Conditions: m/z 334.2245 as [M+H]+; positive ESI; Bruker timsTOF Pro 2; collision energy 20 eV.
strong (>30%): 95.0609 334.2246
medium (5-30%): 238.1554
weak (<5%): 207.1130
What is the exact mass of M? 333.2165
Precursor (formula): C17H28N5O2+
Label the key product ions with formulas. 238.1554 C12H20N3O2+, 207.1130 C11H15N2O2+, 95.0609 C5H7N2+
Any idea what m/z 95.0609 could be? C5H7N2+
For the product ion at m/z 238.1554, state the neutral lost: C5H8N2
What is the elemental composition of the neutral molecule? C17H27N5O2
double_bond_equivalents: 7
What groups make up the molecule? amide; tertiary amine; pyrazole
Output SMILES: C1CCN(C(=O)C2(C(=O)NC)CCC2)CCN1Cc1cnn(C)c1
